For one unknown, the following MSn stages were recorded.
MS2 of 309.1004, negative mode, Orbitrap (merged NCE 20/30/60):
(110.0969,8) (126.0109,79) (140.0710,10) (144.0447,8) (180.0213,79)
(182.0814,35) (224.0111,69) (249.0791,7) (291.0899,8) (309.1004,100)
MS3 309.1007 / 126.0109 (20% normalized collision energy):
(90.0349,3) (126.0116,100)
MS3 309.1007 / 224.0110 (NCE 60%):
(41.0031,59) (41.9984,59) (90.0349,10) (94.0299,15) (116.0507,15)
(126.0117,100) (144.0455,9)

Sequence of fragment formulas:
C15H18ClN2O3-, minus C9H13NO3 gives C6H5ClN-
C15H18ClN2O3-, minus C5H11N gives C10H7ClNO3-
Adduct	[M-H]-
Formula	C15H19ClN2O3
Smiles	C1(NC(CC(=O)Nc2cccc(Cl)c2)C(=O)O)CCCC1
